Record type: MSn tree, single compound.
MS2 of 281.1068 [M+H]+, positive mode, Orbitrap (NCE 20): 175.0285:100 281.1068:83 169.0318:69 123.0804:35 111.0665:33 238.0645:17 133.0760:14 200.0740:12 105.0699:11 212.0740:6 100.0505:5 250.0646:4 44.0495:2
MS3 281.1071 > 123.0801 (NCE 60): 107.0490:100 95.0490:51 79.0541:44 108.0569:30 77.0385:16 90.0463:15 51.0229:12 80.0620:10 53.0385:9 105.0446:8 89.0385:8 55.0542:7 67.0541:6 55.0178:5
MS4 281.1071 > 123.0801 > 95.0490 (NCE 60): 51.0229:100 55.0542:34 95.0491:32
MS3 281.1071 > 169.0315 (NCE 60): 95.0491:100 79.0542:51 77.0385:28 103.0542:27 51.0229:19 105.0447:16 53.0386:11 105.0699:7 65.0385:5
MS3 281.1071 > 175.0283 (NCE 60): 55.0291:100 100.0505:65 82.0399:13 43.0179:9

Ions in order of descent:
C12H17N4O2S+ -(C4H8N4)-> C8H9O2S+
C12H17N4O2S+ -(C8H10)-> C4H7N4O2S+
Write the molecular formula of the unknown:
C12H16N4O2S
SMILES:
Cc1ccc(S(=O)(=O)N(C)Cc2ncn[nH]2)c(C)c1
